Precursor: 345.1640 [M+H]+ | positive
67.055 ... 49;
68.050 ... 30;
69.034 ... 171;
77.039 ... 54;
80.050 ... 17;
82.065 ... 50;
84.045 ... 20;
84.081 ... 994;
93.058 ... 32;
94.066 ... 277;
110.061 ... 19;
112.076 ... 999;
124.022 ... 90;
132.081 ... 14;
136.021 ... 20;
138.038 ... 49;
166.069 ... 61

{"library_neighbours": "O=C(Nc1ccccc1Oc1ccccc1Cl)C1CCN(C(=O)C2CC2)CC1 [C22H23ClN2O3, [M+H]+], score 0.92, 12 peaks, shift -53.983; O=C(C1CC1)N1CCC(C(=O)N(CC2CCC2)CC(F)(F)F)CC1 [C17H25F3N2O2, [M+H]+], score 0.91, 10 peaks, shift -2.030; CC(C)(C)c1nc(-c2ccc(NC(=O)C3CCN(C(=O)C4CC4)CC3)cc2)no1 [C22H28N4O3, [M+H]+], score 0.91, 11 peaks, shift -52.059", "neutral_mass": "344.1558", "formula": "C19H24N2O2S", "diagnostic_ions": "84.081 = tetrahydropyridinium (piperidine type); 77.039 = phenyl", "rdbe": "9", "smiles": "O=C(C1CC1)N1CCC(C(=O)N2CCCSc3ccccc32)CC1", "name": "5-(1-cyclopropanecarbonylpiperidine-4-carbonyl)-2,3,4,5-tetrahydro-1,5-benzothiazepine", "instrument": "Bruker timsTOF Pro 2", "collision_energy": "60 eV", "ccs": "178.6"}
